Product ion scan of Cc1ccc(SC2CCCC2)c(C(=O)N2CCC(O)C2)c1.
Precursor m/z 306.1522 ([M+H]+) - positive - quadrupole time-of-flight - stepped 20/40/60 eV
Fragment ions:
<peaks>
123.027, 74 <C7H7S+>
151.022, 158 <C8H7OS+>
161.042, 42 <C10H9S+>
163.058, 57 <C10H11S+>
168.094, 92
171.027, 97 <C11H7S+>
175.058, 87 <C11H11S+>
185.042, 78 <C12H9S+>
186.050, 171 <C12H10S+>
201.074, 999 <C13H13S+>
219.084, 214 <C13H15OS+>
306.153, 84 <C17H24NO2S+>
</peaks>
CCS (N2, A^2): 173.9
